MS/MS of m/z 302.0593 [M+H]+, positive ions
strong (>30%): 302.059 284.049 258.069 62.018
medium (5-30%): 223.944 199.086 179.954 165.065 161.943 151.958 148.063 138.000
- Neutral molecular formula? C14H11N3O3S
- Precursor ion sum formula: C14H12N3O3S+
- Compound: 2-[(6-methoxy-1H-1,3-benzodiazol-2-yl)sulfanyl]pyridine-3-carboxylic acid
- Output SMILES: COc1ccc2nc(Sc3ncccc3C(=O)O)[nH]c2c1
- MS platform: Orbitrap ID-X
- Energy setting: NCE 30%
